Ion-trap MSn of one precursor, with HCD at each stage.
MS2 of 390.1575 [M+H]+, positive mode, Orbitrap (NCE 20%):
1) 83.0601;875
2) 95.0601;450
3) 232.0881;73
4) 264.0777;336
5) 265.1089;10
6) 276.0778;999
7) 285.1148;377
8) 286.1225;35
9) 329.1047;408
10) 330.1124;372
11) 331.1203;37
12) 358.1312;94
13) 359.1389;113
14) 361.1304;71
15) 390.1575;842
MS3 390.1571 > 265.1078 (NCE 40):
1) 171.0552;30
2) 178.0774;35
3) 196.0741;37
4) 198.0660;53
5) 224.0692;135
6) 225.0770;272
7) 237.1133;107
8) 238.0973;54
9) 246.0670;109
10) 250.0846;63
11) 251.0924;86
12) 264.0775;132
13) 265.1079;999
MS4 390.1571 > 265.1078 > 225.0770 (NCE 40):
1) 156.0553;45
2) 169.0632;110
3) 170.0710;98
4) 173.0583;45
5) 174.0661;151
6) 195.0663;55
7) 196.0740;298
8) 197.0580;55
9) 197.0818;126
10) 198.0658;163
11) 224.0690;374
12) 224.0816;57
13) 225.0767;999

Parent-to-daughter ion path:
C18H21FN5O4+ -(C3H8FNO3)-> C15H13N4O+ -(C3H4)-> C12H9N4O+
1. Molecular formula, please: C18H20FN5O4
2. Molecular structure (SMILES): CON=C1CN(c2nc3c(cc2F)c(=O)c(C(=O)O)cn3C2CC2)CC1CN
3. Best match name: Gemifloxacin
